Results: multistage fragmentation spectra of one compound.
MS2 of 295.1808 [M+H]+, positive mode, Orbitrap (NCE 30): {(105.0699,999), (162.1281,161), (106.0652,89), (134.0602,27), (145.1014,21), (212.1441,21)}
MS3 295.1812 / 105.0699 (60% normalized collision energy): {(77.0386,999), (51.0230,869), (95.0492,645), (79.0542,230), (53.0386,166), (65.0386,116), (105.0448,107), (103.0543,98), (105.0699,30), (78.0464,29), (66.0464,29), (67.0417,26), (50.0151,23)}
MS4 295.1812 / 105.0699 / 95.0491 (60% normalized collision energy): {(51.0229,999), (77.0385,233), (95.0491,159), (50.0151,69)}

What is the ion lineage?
C19H23N2O+, minus C11H14N2O gives C8H9+
- Predicted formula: C19H22N2O
- Please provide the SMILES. C1CC1c1cc[nH]c1C(=O)N(Cc1ccccc1C)C1CC1
